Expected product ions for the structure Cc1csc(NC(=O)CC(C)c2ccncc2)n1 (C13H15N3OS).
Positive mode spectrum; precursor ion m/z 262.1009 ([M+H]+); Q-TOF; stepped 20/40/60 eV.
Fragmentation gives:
Intense [30-100%]: 115.034 [C4H7N2S+], 120.082 [C8H10N+], 148.077 [C9H10NO+], 262.101 [C13H16N3OS+]
Moderate [5-30%]: 79.044, 80.051 [C5H6N+], 104.051 [C7H6N+], 105.059 [C7H7N+], 118.066 [C8H8N+], 133.053 [C8H7NO+]
Faint [0-5%]: 92.051 [C6H6N+], 93.058 [C6H7N+]
CCS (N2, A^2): 166.5
